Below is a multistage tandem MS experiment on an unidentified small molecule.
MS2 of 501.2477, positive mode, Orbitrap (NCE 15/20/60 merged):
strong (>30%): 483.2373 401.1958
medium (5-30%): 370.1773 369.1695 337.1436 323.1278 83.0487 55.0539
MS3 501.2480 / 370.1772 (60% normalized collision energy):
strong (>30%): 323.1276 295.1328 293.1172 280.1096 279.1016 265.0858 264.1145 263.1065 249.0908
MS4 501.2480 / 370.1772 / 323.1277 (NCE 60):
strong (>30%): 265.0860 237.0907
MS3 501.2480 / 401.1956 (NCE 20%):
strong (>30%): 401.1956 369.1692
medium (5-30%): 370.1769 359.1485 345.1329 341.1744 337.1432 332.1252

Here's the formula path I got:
C28H37O8+, minus C6H11O3 gives C22H26O5+, minus C2H7O gives C20H19O4+
C28H37O8+, minus C5H8O2 gives C23H29O6+
Question: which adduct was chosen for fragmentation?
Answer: [M+H]+
Question: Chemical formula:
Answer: C28H36O8
Question: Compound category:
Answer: Phenylpropanoids and polyketides > Tannins
Question: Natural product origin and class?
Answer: Shikimates and Phenylpropanoids; Lignans; Dibenzocyclooctadienes lignans
Question: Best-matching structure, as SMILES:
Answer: CC=C(C)C(=O)Oc1c(OC)c(OC)cc2c1-c1c(cc(OC)c(OC)c1OC)CC(C)(O)C(C)C2
